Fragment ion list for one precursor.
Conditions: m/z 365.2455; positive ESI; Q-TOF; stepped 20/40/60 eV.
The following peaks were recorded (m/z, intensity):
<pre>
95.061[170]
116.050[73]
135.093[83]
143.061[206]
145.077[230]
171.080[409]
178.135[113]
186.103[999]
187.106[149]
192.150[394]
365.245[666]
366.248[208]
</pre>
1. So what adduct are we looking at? [M+H]+
2. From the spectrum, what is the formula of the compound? C21H28N6
3. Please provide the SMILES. Cc1cccc2c(N(C)CC3CCCN(C)C3c3cnn(C)c3)ncnc12
